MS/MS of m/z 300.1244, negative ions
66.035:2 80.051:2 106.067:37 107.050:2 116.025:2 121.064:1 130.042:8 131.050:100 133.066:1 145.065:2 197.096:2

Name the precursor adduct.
[M-H]-
Possible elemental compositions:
C17H19NO4 (+0.9 ppm), C10H16F5N5 (-3.0 ppm), C10H16FN7O3 (+6.0 ppm), C7H21Cl2N9 (+6.6 ppm), C15H18F3NO2 (+9.0 ppm); 32 CHNOPSFCl formulas within 10 ppm
Assigned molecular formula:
C17H19NO4
Exercise: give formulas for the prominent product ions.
131.050 C9H7O-; 130.042 C9H6O-; 106.067 C7H8N-
Suggested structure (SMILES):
Cc1ccc2oc(CN3CC4COCC4(C(=O)O)C3)cc2c1
Instrument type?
Bruker timsTOF Pro 2
Collision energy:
60 eV
CCS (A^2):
179.9
